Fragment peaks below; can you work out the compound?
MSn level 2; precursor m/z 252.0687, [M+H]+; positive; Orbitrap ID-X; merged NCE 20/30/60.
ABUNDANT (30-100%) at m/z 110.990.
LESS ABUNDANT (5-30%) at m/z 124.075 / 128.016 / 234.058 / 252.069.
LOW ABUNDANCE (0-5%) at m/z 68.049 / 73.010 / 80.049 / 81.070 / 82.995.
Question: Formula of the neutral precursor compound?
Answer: C12H13NO3S
Question: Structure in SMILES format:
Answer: O=C(O)C1CC2CCC1N2C(=O)c1ccsc1
